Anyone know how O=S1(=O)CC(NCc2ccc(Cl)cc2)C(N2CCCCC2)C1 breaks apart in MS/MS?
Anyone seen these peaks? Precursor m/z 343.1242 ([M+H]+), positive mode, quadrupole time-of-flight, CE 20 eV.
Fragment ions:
{"msms": [[86.097, 7], [125.016, 43], [138.128, 19], [202.090, 47], [258.035, 20], [343.124, 100]]}
CCS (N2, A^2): 175.5
